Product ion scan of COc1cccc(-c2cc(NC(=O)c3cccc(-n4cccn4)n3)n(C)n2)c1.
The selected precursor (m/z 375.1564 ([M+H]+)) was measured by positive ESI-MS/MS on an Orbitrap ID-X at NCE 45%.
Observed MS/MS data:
{69.0445, 5}, {91.0540, 5}, {96.0442, 3}, {117.0446, 3}, {117.0570, 5}, {118.0648, 4}, {135.0550, 8}, {144.0554, 15}, {146.0710, 33}, {162.0658, 100}, {190.0609, 4}, {205.0969, 2}, {215.0687, 4}, {230.0922, 45}, {357.1451, 3}
